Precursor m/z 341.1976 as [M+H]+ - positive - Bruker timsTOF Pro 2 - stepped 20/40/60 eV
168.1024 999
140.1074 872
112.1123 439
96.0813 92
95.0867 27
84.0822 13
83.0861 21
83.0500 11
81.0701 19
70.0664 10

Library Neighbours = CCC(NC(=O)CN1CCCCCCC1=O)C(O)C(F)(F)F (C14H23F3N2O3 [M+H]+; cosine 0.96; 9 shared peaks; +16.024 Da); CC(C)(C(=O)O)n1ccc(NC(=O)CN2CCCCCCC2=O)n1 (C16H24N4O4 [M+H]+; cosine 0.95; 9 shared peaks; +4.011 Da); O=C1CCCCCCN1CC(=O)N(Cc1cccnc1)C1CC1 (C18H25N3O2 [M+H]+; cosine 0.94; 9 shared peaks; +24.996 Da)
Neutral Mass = 340.1899
Formula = C19H24N4O2
Fragments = 168.1024 C9H14NO2+; 140.1074 C8H14NO+; 112.1123 C7H14N+; 96.0813 C6H10N+
Smiles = Cc1n[nH]c(-c2ccccc2)c1NC(=O)CN1CCCCCCC1=O
